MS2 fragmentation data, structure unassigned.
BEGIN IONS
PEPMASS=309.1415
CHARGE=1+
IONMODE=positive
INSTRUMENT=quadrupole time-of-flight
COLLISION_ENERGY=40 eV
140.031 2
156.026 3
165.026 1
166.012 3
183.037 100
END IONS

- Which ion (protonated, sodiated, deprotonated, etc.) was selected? [M+H]+
- Can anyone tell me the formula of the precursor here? C16H19F2N2O2+
- Top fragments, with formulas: 183.037 C8H5F2N2O+, 166.012 C8H2F2NO+
- m/z 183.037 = C8H5F2N2O+
- MolecularFormula: C16H18F2N2O2
- Please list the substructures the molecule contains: alcohol; benzene ring; pyrimidine; aryl fluoride
- Can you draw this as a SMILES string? OC(CC1CCCC1)Cn1cnc2cc(F)c(F)cc2c1=O
- Which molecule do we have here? 3-(3-cyclopentyl-2-hydroxypropyl)-6,7-difluoro-3,4-dihydroquinazolin-4-one
